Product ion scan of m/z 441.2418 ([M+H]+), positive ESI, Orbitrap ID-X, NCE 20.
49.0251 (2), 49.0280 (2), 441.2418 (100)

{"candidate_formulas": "C18H32F4N6S (0.0 ppm), C22H36N2O5S (+0.1 ppm), C14H32N8O8 (+0.5 ppm), C20H38F2N2O2S2 (+0.6 ppm), C26H28N6O (+4.7 ppm); 55 CHNOPSFCl formulas within 5 ppm", "formula": "C22H36N2O5S", "class": "Carboxylic acids and derivatives / Amino acids, peptides, and analogues", "smiles": "CCCCS(=O)(=O)NC(Cc1ccc(OCCCCC2CCNCC2)cc1)C(=O)O", "name": "tirofiban"}
